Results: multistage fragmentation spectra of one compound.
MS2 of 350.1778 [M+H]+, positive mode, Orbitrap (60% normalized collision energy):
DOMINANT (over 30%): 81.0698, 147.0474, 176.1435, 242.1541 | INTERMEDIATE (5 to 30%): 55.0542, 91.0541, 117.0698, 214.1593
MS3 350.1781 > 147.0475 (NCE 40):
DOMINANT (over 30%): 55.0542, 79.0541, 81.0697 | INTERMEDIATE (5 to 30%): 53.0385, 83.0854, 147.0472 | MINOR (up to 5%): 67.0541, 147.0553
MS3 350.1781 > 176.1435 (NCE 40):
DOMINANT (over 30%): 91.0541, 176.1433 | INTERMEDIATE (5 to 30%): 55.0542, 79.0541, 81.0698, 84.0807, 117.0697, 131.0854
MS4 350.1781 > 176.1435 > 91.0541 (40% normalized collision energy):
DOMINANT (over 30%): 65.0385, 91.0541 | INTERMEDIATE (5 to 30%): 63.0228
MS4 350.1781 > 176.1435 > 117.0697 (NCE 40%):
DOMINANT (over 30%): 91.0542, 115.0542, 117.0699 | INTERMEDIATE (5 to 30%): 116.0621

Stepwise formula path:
C19H28NO3S+ -(C13H17NO)-> C6H11O2S+
C19H28NO3S+ -(C7H10O3S)-> C12H18N+ -(C5H11N)-> C7H7+
C19H28NO3S+ -(C7H10O3S)-> C12H18N+ -(C3H9N)-> C9H9+
Determine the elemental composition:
C19H27NO3S
Report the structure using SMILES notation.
O=C(CC1CCCS(=O)(=O)C1)N1CCC(Cc2ccccc2)CC1
